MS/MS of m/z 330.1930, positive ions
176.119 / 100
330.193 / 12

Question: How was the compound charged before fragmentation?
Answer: [M+H]+
Question: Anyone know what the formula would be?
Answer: C17H23N5O2
Question: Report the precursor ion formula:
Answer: C17H24N5O2+
Question: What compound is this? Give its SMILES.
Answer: c1(=O)cc(CN2CCc3cnc(C(C)C)nc3C2)n(C)c(=O)n1C
Question: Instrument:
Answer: Bruker timsTOF Pro 2
Question: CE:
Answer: 20 eV
Question: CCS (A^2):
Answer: 181.9
